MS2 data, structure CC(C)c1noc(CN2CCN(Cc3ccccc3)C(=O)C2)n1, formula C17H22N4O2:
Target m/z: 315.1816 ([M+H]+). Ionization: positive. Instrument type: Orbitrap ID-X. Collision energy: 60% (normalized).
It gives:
44.0493 40
58.0648 34
70.0648 75
72.0804 417
84.0678 48
91.0538 999
103.0538 34
105.0695 235
129.0694 23
132.0804 762
134.0961 42
144.0805 27
146.0960 107
160.0991 138
175.1227 557
